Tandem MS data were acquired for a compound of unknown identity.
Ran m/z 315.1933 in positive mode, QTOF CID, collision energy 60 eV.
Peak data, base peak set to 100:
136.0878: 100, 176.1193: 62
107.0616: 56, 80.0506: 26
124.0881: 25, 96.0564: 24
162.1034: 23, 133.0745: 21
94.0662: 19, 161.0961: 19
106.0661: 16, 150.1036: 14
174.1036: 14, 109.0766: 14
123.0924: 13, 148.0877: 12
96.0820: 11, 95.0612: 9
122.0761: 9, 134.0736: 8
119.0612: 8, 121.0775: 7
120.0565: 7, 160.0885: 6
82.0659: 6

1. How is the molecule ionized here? [M+H]+
2. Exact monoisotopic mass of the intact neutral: 314.1855
3. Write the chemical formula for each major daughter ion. 176.1193 C10H14N3+; 162.1034 C9H12N3+; 136.0878 C7H10N3+; 124.0881 C6H10N3+; 107.0616 C6H7N2+; 106.0661 C7H8N+; 96.0564 C4H6N3+; 80.0506 C5H6N+
4. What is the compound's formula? C16H22N6O
5. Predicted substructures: amide; aniline nitrogen; piperidine; pyrazole; pyrimidine
6. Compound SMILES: C1(c2n[nH]cc2NC(C)=O)CCCN(c2ncc(C)c(C)n2)C1
7. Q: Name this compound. N-{3-[1-(4,5-dimethylpyrimidin-2-yl)piperidin-3-yl]-1H-pyrazol-4-yl}acetamide
